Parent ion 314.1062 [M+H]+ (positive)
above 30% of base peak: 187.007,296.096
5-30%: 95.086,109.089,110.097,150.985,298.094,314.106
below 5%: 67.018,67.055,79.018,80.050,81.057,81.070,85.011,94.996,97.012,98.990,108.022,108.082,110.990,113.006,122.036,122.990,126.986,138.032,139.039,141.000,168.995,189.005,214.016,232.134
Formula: C14H19NO5S
Precursor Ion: C14H20NO5S+
Fragments: 296.096 C14H18NO4S+; 187.007 C7H7O4S+; 168.995 C7H5O3S+; 126.986 C5H3O2S+; 113.006 C5H5OS+; 110.097 C7H12N+; 109.089 C7H11N+; 95.086 C7H11+
Neutral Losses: H2O (water) to 296.096
Smiles: Cc1oc(C)c(S(=O)(=O)N2CC3CCCC3C2)c1C(=O)O
Instrument: Bruker timsTOF Pro 2
Collision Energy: stepped 20/40/60 eV
Ccs: 164.0
